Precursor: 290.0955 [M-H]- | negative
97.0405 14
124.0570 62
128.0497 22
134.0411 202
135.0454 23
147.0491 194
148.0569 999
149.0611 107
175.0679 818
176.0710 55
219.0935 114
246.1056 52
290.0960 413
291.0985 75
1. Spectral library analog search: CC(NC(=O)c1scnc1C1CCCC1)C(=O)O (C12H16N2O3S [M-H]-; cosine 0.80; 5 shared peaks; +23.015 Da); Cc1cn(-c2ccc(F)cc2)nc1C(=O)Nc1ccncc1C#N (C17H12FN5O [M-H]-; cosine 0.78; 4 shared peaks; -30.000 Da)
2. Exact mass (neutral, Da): 291.1019
3. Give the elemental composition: C14H14FN3O3
4. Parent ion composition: C14H13FN3O3-
5. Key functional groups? carboxylic acid, amide, benzene ring, pyrazole, aryl fluoride
6. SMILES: CN(CC(=O)O)C(=O)c1ccn(-c2ccc(F)cc2C)n1
7. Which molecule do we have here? 2-{1-[1-(4-fluoro-2-methylphenyl)-1H-pyrazol-3-yl]-N-methylformamido}acetic acid
8. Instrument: Bruker timsTOF Pro 2
9. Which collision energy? stepped 20/40/60 eV
10. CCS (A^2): 171.9
